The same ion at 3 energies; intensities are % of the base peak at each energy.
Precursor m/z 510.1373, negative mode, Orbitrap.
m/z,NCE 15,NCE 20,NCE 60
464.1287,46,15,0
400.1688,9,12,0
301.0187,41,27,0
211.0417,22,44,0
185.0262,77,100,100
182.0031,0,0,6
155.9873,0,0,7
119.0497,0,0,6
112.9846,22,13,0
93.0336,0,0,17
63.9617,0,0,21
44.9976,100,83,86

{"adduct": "[M+HCOO]-", "fragments": "400.1688 C21H26N3O3S-", "formula": "C21H27N3O5S2", "smiles": "CCOc1ccc(S(=O)(=O)C2CS(=O)(=O)CC2N2CCN(c3ccccn3)CC2)cc1", "name": "(3R,4S)-3-[(4-ethoxyphenyl)sulfonyl]-4-[4-(2-pyridyl)piperazino]tetrahydro-1H-1lambda~6~-thiophene-1,1-dione"}
